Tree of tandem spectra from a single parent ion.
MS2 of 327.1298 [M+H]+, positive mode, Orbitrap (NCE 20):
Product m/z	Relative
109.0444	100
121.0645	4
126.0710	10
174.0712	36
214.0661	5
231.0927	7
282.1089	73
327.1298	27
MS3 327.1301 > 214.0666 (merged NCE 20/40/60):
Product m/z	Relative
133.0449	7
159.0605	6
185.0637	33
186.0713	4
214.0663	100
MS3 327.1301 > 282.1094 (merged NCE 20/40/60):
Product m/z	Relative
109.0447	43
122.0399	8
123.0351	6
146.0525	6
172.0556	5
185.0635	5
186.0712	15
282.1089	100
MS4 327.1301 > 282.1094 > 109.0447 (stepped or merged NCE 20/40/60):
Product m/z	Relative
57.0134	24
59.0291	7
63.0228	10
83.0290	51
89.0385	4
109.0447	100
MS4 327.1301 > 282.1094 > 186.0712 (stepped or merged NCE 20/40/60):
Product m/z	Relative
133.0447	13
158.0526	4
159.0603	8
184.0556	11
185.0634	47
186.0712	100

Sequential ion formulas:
C19H17F2N2O+ -(C6H8FN)-> C13H9FNO+
C19H17F2N2O+ -(CH3NO)-> C18H14F2N+ -(C11H8FN)-> C7H6F+
C19H17F2N2O+ -(CH3NO)-> C18H14F2N+ -(C6H5F)-> C12H9FN+
{"formula": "C19H16F2N2O", "name": "2-[1-(4-FLUOROPHENYL)-1H-PYRROL-2-YL]-N-[(4-FLUOROPHENYL)METHYL]ACETAMIDE", "smiles": "O=C(Cc1cccn1-c1ccc(F)cc1)NCc1ccc(F)cc1"}
